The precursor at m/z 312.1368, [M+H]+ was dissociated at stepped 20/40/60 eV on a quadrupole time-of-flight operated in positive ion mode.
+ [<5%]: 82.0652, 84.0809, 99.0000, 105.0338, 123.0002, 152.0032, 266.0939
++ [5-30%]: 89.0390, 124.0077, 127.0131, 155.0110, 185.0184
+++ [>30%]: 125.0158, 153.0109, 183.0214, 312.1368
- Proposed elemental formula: C16H22ClNO3
- Give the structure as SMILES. CCOC1CCN(Cc2cc(C(=O)OC)ccc2Cl)CC1
- Identified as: methyl 4-chloro-3-[(4-ethoxypiperidin-1-yl)methyl]benzoate
